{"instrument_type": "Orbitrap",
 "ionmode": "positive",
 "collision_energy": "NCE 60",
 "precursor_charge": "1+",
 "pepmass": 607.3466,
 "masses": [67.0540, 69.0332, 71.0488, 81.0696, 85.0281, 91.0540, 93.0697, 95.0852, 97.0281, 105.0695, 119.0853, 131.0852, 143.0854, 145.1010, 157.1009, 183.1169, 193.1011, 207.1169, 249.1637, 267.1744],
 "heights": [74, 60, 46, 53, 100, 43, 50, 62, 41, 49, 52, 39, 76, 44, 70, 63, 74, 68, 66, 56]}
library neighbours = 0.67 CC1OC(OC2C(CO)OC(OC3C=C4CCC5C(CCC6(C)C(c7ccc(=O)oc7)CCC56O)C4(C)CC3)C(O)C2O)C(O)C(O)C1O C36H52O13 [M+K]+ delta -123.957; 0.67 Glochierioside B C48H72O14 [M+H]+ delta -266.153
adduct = [M+H]+
neutral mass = 606.3404
formula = C33H50O10
np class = Terpenoids / Steroids / Ergostane steroids
smiles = C=C(CCC1=C(C)C2C(CC3C4CC=C5CC(O)CC(O)C5(C)C4C(O)CC32C)O1)COC1OC(CO)C(O)C(O)C1O
name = (1beta,3beta,9xi,11alpha,14xi)-1,3,11-Trihydroxyfurosta-5,20(22),25-trien-27-yl beta-D-glucopyranoside
